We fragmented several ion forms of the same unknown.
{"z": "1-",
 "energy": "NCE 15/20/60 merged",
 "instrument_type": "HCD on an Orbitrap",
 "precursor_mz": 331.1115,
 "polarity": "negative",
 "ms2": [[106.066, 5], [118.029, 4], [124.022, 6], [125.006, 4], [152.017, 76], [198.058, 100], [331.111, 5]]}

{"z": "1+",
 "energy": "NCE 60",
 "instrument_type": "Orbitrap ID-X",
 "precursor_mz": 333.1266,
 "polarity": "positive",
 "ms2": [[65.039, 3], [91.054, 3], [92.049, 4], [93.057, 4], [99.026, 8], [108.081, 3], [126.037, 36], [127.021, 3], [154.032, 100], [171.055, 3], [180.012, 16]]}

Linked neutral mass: 332.1188 from 331.1115 as [M-H]-; 332.1193 from 333.1266 as [M+H]+
Formula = C17H20N2O3S
Fragments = from the [M+H]+ precursor, 180.012 C8H6NO2S+; 154.032 C7H8NOS+; 126.037 C6H8NS+; 93.057 C6H7N+; 92.049 C6H6N+
Smiles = CCOC(=O)c1c(NC(=O)Nc2ccccc2C)sc(C)c1C
